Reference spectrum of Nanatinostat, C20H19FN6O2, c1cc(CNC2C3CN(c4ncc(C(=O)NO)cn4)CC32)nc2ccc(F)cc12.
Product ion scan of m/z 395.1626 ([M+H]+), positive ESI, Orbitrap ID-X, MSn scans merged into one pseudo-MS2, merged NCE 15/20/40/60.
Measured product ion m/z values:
80.0495 <23> "C5H6N+" | 131.0479 <12> | 138.0299 <22> "C5H4N3O2+" | 159.0792 <17> | 178.0666 <17> | 186.0539 <15> | 201.0773 <79> "C10H9N4O+" | 219.0881 <100> "C10H11N4O2+"
